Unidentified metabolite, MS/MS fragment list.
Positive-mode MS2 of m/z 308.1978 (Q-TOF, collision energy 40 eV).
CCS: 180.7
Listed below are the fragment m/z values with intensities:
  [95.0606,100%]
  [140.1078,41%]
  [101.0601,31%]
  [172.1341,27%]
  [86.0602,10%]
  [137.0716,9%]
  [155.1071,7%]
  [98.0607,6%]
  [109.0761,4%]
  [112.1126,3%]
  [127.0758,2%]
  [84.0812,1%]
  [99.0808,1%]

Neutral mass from [M+H]+: 308.1978 - 1.0073 = 307.1905 Da.
Formula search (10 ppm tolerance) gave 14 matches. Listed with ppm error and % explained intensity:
C16H25N3O3 +3.0 ppm, 98%
C10H26N7O2P +6.4 ppm, 95%
C9H22FN9O2 +8.1 ppm, 96%
Fragment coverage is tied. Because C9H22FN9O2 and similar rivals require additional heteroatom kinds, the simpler C16H25N3O3 is chosen (+3.0 ppm; RDBE 6).
Reading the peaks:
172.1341 C9H18NO2+, loss of C7H8N2O
155.1071 C9H15O2+, loss of C7H11N3O
140.1078 C8H14NO+, loss of C8H12N2O2
137.0716 C7H9N2O+, loss of C9H17NO2
101.0601 C5H9O2+, loss of C11H17N3O
95.0606 C5H7N2+, loss of C11H19NO3
86.0602 C4H8NO+, loss of C12H18N2O2
Matched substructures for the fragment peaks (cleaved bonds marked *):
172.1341 *N1CCC(C(=O)OC)C1C(C)C
155.1071 *CCC(C(=O)OC)C(*)C(C)C
137.0716 *C(=O)CCc1cnn(C)c1
101.0601 *CCC(*)C(=O)OC
Pretty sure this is COC(=O)C1CCN(C(=O)CCc2cnn(C)c2)C1C(C)C - formula checks out as C16H25N3O3.
